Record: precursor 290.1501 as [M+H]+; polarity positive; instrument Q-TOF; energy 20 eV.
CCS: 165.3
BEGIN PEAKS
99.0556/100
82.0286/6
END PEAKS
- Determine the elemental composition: C15H19N3O3
- Which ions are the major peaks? 99.0556 C4H7N2O+; 82.0286 C4H4NO+
- Which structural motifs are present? phenol, urea, benzene ring
- Connectivity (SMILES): c1cc(CCC(C)NC(=O)Nc2cc(C)no2)ccc1O
